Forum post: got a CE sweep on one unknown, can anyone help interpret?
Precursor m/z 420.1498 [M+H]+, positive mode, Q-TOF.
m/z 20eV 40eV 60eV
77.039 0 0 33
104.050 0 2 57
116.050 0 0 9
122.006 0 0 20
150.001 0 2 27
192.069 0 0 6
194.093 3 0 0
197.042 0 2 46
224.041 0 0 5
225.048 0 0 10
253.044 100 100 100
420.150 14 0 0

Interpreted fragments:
253.044 C14H9N2OS+, 77.039 C6H5+
Which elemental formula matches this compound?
C22H21N5O2S
Please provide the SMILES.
Cc1noc(C2CCCN(C(=O)c3cn(-c4ccccc4)nc3-c3cccs3)C2)n1
Can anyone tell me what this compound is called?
3-(3-methyl-1,2,4-oxadiazol-5-yl)-1-[1-phenyl-3-(thiophen-2-yl)-1H-pyrazole-4-carbonyl]piperidine
